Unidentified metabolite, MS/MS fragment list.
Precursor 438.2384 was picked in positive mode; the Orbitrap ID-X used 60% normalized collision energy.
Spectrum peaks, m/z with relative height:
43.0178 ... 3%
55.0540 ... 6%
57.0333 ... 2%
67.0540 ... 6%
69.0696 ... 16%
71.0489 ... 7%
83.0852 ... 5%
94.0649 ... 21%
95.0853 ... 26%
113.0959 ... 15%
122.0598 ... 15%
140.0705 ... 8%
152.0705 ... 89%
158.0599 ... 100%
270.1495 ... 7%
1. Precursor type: [M+H]+
2. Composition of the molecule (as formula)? C25H31N3O4
3. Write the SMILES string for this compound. COc1cc(C)[nH]c(=O)c1CNC(=O)c1c(C)n(C(C)C2CCOCC2)c2ccccc12
